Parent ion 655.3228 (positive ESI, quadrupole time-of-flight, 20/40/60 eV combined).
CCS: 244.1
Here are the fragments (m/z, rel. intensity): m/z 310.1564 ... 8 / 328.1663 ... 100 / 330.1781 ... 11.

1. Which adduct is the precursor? [2M+H]+
2. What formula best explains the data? C18H21N3O3
3. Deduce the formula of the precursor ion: C36H43N6O6+
4. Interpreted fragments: 328.1663 C18H22N3O3+; 310.1564 C18H20N3O2+
5. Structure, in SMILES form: COC(=O)C1CCn2c(nnc2C2OCCC2c2ccccc2)C1
